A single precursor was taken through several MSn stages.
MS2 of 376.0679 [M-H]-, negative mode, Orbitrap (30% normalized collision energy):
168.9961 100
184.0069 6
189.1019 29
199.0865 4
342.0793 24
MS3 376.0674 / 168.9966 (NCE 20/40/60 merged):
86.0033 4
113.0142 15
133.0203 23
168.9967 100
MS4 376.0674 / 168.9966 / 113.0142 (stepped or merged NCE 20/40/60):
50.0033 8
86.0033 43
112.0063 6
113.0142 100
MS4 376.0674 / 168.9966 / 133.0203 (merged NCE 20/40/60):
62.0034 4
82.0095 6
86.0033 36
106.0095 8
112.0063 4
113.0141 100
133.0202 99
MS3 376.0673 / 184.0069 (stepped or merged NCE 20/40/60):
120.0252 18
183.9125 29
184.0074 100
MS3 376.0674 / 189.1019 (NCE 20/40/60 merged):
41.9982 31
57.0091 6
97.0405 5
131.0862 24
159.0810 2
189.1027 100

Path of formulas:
C18H16ClFN3OS-, minus C7H3ClFNS gives C11H13N2O-
- Formula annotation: C18H17ClFN3OS
- How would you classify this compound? Halobenzenes
- What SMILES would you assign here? Cc1ccc(C2CC2C(=O)NNC(=S)Nc2ccc(F)c(Cl)c2)cc1
